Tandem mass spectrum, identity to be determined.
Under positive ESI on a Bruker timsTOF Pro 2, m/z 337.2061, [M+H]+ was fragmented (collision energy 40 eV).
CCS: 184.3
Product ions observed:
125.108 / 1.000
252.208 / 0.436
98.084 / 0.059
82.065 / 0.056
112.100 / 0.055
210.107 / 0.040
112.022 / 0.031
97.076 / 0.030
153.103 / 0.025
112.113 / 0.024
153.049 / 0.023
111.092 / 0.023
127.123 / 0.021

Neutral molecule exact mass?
336.1984
Elemental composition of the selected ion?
C17H29N4OS+
Chemical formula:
C17H28N4OS
Which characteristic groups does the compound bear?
amide; tertiary amine; piperidine; piperazine; thiazole
Structural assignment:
CC(c1nccs1)N1CCN(CC(=O)N2CCCCC2C)CC1
